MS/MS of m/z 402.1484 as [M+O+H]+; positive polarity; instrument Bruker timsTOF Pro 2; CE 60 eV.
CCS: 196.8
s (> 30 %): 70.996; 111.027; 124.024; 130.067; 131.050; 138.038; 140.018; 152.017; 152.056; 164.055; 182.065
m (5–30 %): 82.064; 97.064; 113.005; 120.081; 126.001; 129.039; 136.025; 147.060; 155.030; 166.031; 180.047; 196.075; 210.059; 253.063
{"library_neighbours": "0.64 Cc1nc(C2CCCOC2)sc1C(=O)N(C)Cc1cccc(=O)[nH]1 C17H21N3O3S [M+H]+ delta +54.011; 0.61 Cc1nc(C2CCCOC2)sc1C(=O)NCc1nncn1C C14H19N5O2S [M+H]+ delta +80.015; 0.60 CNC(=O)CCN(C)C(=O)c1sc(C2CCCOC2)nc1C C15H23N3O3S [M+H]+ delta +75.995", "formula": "C20H23N3O3S", "groups": "amide; benzene ring; thiazole", "smiles": "c1(C(=O)N2Cc3ccccc3CC2C(N)=O)sc(C2CCCOC2)nc1C"}
